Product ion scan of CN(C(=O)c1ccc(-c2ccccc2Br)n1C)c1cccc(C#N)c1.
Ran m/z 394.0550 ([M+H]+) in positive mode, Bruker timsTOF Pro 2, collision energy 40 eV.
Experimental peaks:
[102.034, 3%] = C7H4N+, [104.050, 5%] = C7H6N+, [131.061, 76%] = C8H7N2+, [154.067, 5%] = C11H8N+, [159.056, 51%] = C9H7N2O+, [183.069, 7%] = C12H9NO+, [192.965, 18%], [261.987, 100%] = C12H9BrNO+
CCS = 185.0
